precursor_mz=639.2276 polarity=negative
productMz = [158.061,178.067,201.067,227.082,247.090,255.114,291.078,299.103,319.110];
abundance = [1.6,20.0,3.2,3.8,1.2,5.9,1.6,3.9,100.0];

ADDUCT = [2M-H]-
FORMULA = C16H17FN2O4
FRAGMENTS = 319.110 C16H16FN2O4-, 299.103 C16H15N2O4-, 255.114 C15H15N2O2-, 227.082 C13H11N2O2-, 178.067 C10H9FNO-
SMILES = C1CCC1(NC(=O)c1cc(N2CCCC2=O)ccc1F)C(=O)O
NAME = 1-[2-fluoro-5-(2-oxopyrrolidin-1-yl)benzamido]cyclobutane-1-carboxylic acid
INSTRUMENT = Bruker timsTOF Pro 2
COLLISION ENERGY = 20/40/60 eV combined
CCS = 239.1
